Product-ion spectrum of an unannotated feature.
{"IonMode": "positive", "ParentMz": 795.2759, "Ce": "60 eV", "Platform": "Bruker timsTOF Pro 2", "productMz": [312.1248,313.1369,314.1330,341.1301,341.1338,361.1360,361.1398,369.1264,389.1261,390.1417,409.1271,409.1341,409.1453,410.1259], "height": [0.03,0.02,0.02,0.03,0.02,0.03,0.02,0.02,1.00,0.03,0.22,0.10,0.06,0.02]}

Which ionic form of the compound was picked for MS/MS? [2M+Na]+. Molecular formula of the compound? C21H20F2N2O3. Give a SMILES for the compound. COc1cc(CCNC(=O)Nc2cccc3ccccc23)ccc1OC(F)F.
